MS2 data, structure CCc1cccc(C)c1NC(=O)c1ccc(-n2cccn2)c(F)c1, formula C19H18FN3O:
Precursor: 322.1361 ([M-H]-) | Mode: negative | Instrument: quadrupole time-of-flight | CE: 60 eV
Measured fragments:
114.0345 (999), 141.0456 (231), 145.0532 (50), 161.0521 (35)
CCS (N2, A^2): 180.5
